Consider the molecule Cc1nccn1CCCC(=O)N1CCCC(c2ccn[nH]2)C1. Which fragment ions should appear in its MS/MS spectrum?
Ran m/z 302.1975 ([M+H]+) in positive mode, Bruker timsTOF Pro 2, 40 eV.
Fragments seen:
Ion m/z: 220.145, 135.092, 178.097, 81.045, 152.119, 161.071, 107.061, 133.076, 86.060, 98.060
Relative intensity: 100, 23, 7, 6, 6, 5, 3, 3, 3, 2
assignment: C12H18N3O+, C8H11N2+, C9H12N3O+, C4H5N2+, C8H14N3+, C9H9N2O+, C6H7N2+, C8H9N2+, C4H8NO+, C5H8NO+
